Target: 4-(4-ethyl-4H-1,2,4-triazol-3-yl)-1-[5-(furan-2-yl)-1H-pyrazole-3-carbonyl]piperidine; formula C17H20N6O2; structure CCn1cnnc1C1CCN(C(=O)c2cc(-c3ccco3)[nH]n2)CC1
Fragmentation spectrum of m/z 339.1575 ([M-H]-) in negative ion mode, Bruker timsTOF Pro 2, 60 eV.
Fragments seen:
(202.061,5) [C10H8N3O2-] (190.063,8) [C9H8N3O2-] (188.048,7) [C9H6N3O2-] (176.047,8) [C8H6N3O2-] (174.067,7) [C9H8N3O-] (173.050,5) (151.099,100) [C7H11N4-] (149.085,16) [C7H9N4-] (133.040,52) [C7H5N2O-] (132.031,30) (122.072,7) [C6H8N3-] (120.057,6) [C6H6N3-] (107.049,17) (105.045,37) [C6H5N2-] (103.018,8) (95.049,8) [C6H7O-] (94.043,5) (92.014,64) (81.033,6) [C5H5O-] (79.019,26) [C5H3O-]
Ion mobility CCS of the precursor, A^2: 195.4
